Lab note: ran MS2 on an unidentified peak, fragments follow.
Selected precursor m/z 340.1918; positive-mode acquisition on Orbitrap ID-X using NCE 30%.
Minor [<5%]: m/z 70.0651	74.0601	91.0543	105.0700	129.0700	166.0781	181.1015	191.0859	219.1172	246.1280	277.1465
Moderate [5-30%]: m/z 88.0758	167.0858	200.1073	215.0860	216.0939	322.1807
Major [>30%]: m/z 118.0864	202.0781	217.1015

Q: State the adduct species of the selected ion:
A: [M+H]+
Q: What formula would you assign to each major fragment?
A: 217.1015 C17H13+, 202.0781 C16H10+, 118.0864 C5H12NO2+
Q: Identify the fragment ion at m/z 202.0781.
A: C16H10+
Q: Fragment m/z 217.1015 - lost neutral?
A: C4H13NO3
Q: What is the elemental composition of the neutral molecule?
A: C21H25NO3
Q: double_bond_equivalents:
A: 10
Q: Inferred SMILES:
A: OCCN(CC#CCC(O)(c1ccccc1)c1ccccc1)CCO
